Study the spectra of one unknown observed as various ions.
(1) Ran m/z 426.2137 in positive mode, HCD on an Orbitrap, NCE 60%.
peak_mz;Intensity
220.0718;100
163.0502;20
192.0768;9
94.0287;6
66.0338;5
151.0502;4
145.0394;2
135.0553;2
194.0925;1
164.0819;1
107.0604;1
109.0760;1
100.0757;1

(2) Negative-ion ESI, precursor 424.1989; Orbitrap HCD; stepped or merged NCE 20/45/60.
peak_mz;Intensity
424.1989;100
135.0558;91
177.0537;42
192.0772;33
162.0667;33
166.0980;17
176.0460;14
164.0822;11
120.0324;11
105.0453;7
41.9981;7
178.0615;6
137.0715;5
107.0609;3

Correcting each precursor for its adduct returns 425.2064 from 426.2137 as [M+H]+, 425.2062 from 424.1989 as [M-H]-.
Question: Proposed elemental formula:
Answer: C22H27N5O4
Question: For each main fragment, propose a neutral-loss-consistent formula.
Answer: from the [M-H]- precursor, 192.0772 C9H10N3O2-; 177.0537 C8H7N3O2-; 176.0460 C8H6N3O2-; 166.0980 C8H12N3O-; 162.0667 C8H8N3O-
Question: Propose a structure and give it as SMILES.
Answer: C1COCCN1CCc1ccc(NC(=O)c2cc3c(=O)n(C)c(=O)n(C)c3n2C)cc1
